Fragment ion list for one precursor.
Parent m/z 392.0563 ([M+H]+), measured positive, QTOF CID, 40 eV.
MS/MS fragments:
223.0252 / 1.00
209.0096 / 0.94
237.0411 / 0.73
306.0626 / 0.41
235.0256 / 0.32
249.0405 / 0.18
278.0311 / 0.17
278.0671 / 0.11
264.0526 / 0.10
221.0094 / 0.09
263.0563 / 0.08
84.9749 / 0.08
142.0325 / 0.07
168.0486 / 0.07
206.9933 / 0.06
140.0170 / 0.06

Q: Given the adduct [M+H]+, what is the neutral mass? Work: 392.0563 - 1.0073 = 391.0490 Da.
Taking C14H13ClF3N5OS from the 195 candidates at 10 ppm (+2.3 ppm error, RDBE 9).
Key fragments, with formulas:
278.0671 C11H12ClF3N3+, loss of C3H2N2OS
263.0563 C11H11ClF3N2+, loss of C3H3N3OS
249.0405 C10H9ClF3N2+, loss of C4H5N3OS
223.0252 C8H7ClF3N2+, loss of C6H7N3OS
221.0094 C8H5ClF3N2+, loss of C6H9N3OS
206.9933 C7H3ClF3N2+, loss of C7H11N3OS
Cleaved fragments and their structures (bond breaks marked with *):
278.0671 *N1CCCN(c2ncc(C(F)(F)F)cc2Cl)CC1
263.0563 *CCCN(CC*)c1ncc(C(F)(F)F)cc1Cl
Formula C14H13ClF3N5OS - structure C1CN(C(=O)c2cnns2)CCN(c2ncc(C(F)(F)F)cc2Cl)C1.
